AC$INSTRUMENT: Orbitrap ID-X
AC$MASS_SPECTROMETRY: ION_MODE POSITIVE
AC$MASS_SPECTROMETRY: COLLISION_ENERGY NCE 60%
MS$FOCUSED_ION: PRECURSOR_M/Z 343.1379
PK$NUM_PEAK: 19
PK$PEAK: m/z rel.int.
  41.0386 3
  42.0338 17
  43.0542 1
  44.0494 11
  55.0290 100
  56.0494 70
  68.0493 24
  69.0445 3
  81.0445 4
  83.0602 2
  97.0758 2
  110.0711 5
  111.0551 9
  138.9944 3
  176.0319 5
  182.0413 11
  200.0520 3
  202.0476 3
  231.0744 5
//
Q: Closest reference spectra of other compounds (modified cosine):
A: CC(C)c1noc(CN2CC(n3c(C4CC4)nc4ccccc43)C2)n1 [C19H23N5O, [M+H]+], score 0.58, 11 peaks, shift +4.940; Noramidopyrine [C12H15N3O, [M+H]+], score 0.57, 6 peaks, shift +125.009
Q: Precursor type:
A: [M+H]+
Q: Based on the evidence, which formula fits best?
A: C15H17F3N4O2
Q: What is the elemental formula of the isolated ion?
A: C15H18F3N4O2+
Q: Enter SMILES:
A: CC(C)c1noc(CN2CC(Oc3ccnc(C(F)(F)F)c3)C2)n1
